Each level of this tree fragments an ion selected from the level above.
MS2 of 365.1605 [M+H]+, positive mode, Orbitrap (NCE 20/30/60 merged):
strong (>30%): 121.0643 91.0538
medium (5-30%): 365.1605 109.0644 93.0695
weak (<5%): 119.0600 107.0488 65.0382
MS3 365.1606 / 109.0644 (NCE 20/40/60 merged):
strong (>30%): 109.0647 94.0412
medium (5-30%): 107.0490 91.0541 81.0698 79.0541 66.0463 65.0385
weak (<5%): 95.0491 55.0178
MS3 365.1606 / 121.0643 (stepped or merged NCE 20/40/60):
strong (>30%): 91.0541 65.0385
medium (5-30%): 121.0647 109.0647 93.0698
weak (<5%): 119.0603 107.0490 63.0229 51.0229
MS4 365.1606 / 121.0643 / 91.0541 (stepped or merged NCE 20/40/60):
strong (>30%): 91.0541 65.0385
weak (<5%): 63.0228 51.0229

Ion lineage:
C20H21N4O3+, minus C13H12N4O2 gives C7H9O+
C20H21N4O3+, minus C12H12N4O2 gives C8H9O+, minus CH2O gives C7H7+
Identify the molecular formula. C20H20N4O3. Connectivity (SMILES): COc1ccccc1Cn1cnc2cc(C(=O)N3CCNC(=O)C3)ccc21.
